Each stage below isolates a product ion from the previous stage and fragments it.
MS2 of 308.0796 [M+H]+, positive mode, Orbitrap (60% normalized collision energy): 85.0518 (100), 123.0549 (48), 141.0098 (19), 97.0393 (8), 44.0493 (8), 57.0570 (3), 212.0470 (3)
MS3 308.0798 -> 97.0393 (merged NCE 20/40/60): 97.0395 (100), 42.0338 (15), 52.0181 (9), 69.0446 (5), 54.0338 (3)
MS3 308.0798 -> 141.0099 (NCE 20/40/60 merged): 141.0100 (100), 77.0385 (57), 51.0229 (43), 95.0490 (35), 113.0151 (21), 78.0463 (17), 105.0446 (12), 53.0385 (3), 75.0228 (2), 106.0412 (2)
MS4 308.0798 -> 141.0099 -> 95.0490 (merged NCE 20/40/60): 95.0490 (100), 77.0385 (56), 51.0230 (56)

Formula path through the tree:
C14H15ClN3O3+ -(C10H10ClNO2)-> C4H5N2O+
C14H15ClN3O3+ -(C7H9N3O2)-> C7H6ClO+
1. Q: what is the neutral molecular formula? C14H14ClN3O3
2. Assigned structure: O=C(COc1ccc(Cl)cc1)NCCn1ncccc1=O
